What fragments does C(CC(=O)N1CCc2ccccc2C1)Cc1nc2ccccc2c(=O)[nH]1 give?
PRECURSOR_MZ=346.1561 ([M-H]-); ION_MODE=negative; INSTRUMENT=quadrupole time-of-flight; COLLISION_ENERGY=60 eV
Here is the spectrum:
- Abundant: 159.056
- Less abundant: 141.045 / 171.056
- Low abundance: 117.045
Ion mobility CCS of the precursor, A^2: 185.6
